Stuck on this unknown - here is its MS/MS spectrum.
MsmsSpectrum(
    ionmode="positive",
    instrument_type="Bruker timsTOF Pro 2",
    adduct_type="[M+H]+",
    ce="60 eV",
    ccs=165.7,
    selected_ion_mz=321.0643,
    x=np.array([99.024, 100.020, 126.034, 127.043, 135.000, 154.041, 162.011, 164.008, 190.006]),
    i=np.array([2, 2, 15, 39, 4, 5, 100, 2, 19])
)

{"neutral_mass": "320.0564", "precursor_ion": "C15H14ClN2O4+", "fragments": "190.006 C10H5ClNO+; 162.011 C9H5ClN+; 127.043 C9H5N+", "formula": "C15H13ClN2O4", "rdbe": "10", "groups": "carboxylic acid; amide; benzene ring; pyridine; morpholine; aryl chloride", "smiles": "O=C(O)C1CN(C(=O)c2cc(Cl)cc3cccnc23)CCO1"}
